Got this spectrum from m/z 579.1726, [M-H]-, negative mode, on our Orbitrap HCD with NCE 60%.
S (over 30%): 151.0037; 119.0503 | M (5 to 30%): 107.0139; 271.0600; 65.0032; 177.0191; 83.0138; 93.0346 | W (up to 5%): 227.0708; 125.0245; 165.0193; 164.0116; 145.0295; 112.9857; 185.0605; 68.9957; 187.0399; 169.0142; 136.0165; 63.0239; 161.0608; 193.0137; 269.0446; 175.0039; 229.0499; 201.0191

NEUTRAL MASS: 580.1792
CANDIDATE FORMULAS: C27H32O14 (+1.2 ppm), C23H36F4O8S2 (+1.9 ppm), C24H30ClFN8O4S (+2.7 ppm), C21H32Cl2F2N10OS (-4.8 ppm); 380 CHNOPSFCl formulas within 5 ppm
FORMULA: C27H32O14
FRAGMENTS: 151.0037 C7H3O4-; 119.0503 C8H7O-; 107.0139 C6H3O2-
CLASS: Flavonoids / Flavonoid glycosides
NP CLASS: Shikimates and Phenylpropanoids / Flavonoids / Flavanones
NAME: Naringenin-7-O-rutinoside
SMILES: CC1OC(OCC2OC(Oc3cc(O)c4c(c3)OC(c3ccc(O)cc3)CC4=O)C(O)C(O)C2O)C(O)C(O)C1O
MAIN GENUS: Citrus
